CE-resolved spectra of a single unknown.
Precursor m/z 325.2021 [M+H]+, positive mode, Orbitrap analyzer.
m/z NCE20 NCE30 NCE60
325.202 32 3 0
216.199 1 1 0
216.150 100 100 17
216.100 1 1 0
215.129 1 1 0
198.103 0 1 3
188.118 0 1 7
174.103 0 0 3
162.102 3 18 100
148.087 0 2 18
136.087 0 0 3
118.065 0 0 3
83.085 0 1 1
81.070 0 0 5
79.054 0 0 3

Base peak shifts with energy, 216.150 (C13H18N3+) first, then 162.102 (C9H12N3+) at the top of the ramp.
1. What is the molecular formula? C19H24N4O
2. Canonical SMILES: Cc1cccc(OCC2CCCN(c3cc(C4CC4)ncn3)C2)n1
